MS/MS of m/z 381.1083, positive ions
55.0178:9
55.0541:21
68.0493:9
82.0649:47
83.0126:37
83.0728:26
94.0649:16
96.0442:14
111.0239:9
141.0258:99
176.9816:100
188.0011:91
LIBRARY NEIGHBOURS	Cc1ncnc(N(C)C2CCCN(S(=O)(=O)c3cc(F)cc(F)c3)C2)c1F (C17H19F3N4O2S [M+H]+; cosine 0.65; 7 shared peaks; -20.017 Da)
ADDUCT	[M+H]+
FORMULA	C18H18F2N2O3S
FRAGMENTS	176.9816 C6H3F2O2S+; 96.0442 C5H6NO+; 94.0649 C6H8N+; 83.0728 C5H9N+; 82.0649 C5H8N+; 68.0493 C4H6N+; 55.0541 C4H7+; 55.0178 C3H3O+
SMILES	O=C(Nc1ccccc1)C1CCN(S(=O)(=O)c2cccc(F)c2F)CC1
NAME	1-(2,3-difluorobenzenesulfonyl)-N-phenylpiperidine-4-carboxamide
INSTRUMENT	Orbitrap ID-X
COLLISION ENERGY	NCE 60
